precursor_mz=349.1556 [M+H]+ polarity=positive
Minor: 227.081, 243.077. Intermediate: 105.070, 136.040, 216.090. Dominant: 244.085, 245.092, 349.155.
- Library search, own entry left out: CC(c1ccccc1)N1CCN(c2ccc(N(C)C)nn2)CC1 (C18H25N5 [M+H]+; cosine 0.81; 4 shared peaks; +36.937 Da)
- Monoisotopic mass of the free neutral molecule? 348.1474
- Formula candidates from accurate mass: C15H26Cl2N4O (-0.1 ppm), C13H22ClFN6O2 (+1.8 ppm), C21H20N2O3 (+2.7 ppm), C15H22F2N2O5 (-3.9 ppm); 69 CHNOPSFCl formulas within 10 ppm
- Proposed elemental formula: C21H20N2O3
- Top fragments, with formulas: 245.092 C13H13N2O3+; 244.085 C13H12N2O3+; 216.090 C12H12N2O2+; 136.040 C7H6NO2+; 105.070 C8H9+
- Product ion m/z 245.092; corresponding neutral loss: C8H8
- Predicted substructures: amide; benzene ring; pyridine
- Top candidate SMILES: CC(Oc1ccccc1NC(=O)c1ccn(C)c(=O)c1)c1ccccc1
- Which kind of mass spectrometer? Bruker timsTOF Pro 2
- Which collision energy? 20 eV
- CCS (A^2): 179.0
